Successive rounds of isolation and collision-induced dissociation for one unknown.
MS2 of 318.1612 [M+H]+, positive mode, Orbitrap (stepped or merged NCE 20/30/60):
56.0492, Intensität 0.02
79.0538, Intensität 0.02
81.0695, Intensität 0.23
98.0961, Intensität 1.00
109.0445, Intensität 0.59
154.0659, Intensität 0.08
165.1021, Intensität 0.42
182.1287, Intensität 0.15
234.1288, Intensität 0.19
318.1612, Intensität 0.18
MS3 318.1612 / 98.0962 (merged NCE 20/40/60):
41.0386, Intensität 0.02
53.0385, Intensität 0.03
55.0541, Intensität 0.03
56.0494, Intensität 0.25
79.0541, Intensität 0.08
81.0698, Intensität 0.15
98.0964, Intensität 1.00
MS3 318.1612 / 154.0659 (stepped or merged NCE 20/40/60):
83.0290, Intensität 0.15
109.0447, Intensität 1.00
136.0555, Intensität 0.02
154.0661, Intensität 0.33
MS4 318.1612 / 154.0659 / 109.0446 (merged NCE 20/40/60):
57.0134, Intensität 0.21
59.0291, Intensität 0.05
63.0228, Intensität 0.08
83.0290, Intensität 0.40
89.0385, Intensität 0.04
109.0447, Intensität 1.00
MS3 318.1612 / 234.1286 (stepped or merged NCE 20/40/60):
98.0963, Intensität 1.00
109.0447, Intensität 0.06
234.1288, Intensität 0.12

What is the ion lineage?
C17H21FN3O2+, minus C11H9FN2O2 gives C6H12N+
C17H21FN3O2+, minus C9H12N2O gives C8H9FNO+, minus CH3NO gives C7H6F+
C17H21FN3O2+, minus C3H4N2O gives C14H17FNO+
1. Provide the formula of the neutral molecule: C17H20FN3O2
2. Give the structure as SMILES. Cc1noc(C2(NC(=O)Cc3ccc(F)cc3)CCCCC2)n1
